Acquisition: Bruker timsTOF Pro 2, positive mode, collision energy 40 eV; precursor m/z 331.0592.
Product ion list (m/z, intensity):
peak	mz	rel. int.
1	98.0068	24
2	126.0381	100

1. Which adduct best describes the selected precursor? [M+H]+
2. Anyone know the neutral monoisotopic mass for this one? 330.0508
3. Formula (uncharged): C13H15FN2O3S2
4. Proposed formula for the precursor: C13H16FN2O3S2+
5. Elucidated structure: CCC(NS(=O)(=O)c1ccc(F)c(OC)c1)c1nccs1
